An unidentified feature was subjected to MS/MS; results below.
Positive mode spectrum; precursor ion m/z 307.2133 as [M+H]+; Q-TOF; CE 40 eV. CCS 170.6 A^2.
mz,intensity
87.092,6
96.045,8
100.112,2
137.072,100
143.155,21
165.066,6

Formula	C16H26N4O2
Groups	amide; tertiary amine; piperazine; pyrimidine
Smiles	Cc1nc(C)c(CC(=O)N2CCN(CC(C)C)CC2)c(=O)[nH]1
